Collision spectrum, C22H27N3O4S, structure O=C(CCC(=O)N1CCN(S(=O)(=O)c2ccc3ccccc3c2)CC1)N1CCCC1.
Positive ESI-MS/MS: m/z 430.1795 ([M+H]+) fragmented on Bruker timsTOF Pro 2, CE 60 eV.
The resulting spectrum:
m/z	Rel. Int.
70.065	3
72.081	3
83.061	3
84.045	7
85.076	7
86.084	2
98.061	31
98.097	2
100.040	21
112.040	10
114.055	2
126.092	53
127.055	48
154.087	100
155.061	2
191.017	5
277.101	8
331.112	2
359.106	2
